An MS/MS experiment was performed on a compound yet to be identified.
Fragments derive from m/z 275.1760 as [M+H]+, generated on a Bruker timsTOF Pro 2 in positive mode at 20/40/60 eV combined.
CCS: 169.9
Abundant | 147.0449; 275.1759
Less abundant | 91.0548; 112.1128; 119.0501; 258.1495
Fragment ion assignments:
258.1495 C16H20NO2+, 147.0449 C9H7O2+, 119.0501 C8H7O+, 112.1128 C7H14N+, 91.0548 C7H7+
Which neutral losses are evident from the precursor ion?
H3N (ammonia) to 258.1495
From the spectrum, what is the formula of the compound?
C16H22N2O2
Suggested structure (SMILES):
C1CCN(C(=O)c2ccc3c(c2)CCO3)C(CN)C1C
Exam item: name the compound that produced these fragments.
1-[1-(2,3-dihydro-1-benzofuran-5-carbonyl)-3-methylpiperidin-2-yl]methanamine
